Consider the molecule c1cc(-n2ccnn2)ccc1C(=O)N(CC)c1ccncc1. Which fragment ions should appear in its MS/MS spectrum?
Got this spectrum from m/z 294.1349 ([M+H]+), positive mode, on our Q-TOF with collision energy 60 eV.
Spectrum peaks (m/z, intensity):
# m/z	Intensität
74.0157	20
75.0234	107
76.0312	210
89.0392	391
90.0384	46
103.0422	1000
104.0261	140
116.0499	215
143.0608	121
144.0447	38
CCS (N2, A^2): 175.8
